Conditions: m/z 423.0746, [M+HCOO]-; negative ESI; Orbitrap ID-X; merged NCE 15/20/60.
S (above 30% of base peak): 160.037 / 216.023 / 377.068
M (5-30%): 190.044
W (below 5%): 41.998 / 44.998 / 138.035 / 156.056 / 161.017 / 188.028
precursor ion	C18H14F3N4O3S-
fragments	377.068 C17H12F3N4OS-; 160.037 C7H5F3N-
neutral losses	CH2O2 (formic acid from the adduct) to 377.068
formula	C17H13F3N4OS
smiles	O=C(NCc1nccnc1-c1ccsc1)Nc1ccc(C(F)(F)F)cc1
